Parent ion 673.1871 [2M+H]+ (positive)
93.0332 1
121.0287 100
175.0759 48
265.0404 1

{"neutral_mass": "336.0892", "formula": "C14H16N4O4S", "rdbe": "9", "smiles": "CS(=O)(=O)c1nnc(NC(=O)c2ccc(OCC3CC3)cc2)[nH]1", "instrument": "Bruker timsTOF Pro 2", "collision_energy": "60 eV", "ccs": "273.6"}
